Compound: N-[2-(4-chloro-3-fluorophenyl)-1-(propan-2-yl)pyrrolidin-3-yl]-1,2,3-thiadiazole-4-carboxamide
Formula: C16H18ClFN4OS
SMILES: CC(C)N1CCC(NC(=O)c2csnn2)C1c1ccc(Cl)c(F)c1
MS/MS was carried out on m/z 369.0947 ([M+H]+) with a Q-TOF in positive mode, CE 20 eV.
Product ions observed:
dominant [>30%] | 341.0894 369.0957 [C16H19ClFN4OS+]
intermediate [5-30%] | 72.0810 [C4H10N+] 198.0485 [C10H10ClFN+] 238.0797 [C13H14ClFN+] 240.0922 255.1061 [C13H17ClFN2+] 282.0158 284.0197 299.0421
CCS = 187.3
